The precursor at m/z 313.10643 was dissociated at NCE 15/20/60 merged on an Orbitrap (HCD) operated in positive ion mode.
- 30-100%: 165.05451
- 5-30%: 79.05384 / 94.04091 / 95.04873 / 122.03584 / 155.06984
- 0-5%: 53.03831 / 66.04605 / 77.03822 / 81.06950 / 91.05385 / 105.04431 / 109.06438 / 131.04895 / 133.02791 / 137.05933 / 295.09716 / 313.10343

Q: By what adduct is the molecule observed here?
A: [M+H]+
Q: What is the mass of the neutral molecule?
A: 312.0998
Q: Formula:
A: C18H16O5
Q: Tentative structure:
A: COc1ccc(C(=O)CC2OC(=O)c3ccccc32)cc1OC
